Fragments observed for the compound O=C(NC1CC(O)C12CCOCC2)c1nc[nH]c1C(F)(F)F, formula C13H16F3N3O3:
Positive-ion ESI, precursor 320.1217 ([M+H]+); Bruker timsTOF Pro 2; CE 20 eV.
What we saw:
Abundant (above 30% of base peak) at m/z 123.0813, 180.0387, 302.1111, 320.1220.
Less abundant (5-30%) at m/z 163.0121, 192.0379, 272.1003, 284.1000.
